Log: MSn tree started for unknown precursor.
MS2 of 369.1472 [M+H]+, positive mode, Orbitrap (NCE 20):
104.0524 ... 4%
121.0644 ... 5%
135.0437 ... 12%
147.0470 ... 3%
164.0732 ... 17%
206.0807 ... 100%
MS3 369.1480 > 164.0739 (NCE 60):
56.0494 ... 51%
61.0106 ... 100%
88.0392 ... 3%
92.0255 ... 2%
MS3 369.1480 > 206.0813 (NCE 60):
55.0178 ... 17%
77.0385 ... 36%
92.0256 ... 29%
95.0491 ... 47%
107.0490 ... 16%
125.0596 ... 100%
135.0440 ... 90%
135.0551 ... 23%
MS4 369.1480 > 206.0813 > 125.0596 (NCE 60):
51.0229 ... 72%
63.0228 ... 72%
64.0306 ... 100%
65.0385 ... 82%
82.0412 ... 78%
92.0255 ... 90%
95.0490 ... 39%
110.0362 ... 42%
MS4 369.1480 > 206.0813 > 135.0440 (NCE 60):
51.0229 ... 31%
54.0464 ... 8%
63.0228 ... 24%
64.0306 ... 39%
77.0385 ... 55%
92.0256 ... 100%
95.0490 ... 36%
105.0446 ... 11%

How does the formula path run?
C17H25N2O5S+ -(C11H11NO3)-> C6H14NO2S+
C17H25N2O5S+ -(C6H13NO2S)-> C11H12NO3+ -(C3H5NO)-> C8H7O2+
1. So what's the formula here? C17H24N2O5S
2. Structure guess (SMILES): COC(=O)C(CCSC)NC(=O)CCNC(=O)c1cccc(OC)c1
